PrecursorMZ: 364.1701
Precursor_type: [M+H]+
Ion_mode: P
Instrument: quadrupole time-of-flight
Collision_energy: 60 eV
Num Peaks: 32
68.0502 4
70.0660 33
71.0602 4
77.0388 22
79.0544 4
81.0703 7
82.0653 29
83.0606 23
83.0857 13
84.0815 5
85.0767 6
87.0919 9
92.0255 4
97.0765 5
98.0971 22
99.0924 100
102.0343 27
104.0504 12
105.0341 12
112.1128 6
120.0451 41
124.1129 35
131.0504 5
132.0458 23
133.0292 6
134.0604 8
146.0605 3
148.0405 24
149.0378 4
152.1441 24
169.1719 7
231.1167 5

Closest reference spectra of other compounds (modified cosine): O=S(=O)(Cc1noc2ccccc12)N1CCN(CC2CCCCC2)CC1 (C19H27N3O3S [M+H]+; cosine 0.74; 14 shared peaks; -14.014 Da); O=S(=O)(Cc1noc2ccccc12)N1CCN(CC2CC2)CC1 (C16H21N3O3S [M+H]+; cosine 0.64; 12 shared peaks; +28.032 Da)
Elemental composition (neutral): C18H25N3O3S
Formula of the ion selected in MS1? C18H26N3O3S+
Fingerprint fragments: 77.0388 = phenyl; 70.0660 = pyrrolinium (proline/pyrrolidine immonium)
Translate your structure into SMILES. O=S(=O)(Cc1noc2ccccc12)NC1CCN(CC2CCCC2)C1
